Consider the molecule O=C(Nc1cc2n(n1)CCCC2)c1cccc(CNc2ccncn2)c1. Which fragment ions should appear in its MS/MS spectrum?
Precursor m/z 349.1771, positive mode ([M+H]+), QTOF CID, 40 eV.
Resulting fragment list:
90.047:23 91.055:59 118.042:33 119.050:431 137.072:209 142.066:36 157.076:40 167.061:66 184.088:91 200.083:28 212.083:315 226.135:39 236.119:79 237.127:193 254.130:388 331.167:999
CCS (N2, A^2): 188.0
